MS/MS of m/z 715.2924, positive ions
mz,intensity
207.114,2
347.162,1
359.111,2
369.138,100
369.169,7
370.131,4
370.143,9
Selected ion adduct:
[2M+Na]+
What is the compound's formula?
C16H21F3N2O3
2D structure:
COC1CNC(C(=O)NC(C)COc2ccccc2C(F)(F)F)C1
Which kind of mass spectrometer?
Bruker timsTOF Pro 2
Collision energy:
stepped 20/40/60 eV
CCS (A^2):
257.0
